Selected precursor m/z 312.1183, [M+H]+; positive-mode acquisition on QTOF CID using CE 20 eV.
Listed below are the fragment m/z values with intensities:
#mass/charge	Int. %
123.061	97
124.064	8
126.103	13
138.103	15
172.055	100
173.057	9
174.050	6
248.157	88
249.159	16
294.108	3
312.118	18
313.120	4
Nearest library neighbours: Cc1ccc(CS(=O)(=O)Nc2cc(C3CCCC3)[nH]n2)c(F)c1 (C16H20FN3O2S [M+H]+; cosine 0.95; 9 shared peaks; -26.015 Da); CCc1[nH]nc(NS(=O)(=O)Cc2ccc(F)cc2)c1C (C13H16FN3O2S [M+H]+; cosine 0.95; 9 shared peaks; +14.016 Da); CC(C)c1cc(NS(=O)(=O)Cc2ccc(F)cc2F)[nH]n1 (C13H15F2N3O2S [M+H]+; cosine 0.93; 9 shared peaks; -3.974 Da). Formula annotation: C14H18FN3O2S. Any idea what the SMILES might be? CCCc1cc(NS(=O)(=O)Cc2ccc(C)c(F)c2)n[nH]1.
